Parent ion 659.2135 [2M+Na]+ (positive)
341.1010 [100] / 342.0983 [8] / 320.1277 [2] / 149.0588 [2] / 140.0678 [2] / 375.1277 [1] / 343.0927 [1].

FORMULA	C18H14N4O2
SMILES	COc1ccc(-c2nn3cnc4c(C)cccc4c3nc2=O)cc1
NAME	3-(4-methoxyphenyl)-8-methyl-2H-[1,2,4]triazino[2,3-c]quinazolin-2-one
INSTRUMENT	Bruker timsTOF Pro 2
COLLISION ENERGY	60 eV
CCS	249.9
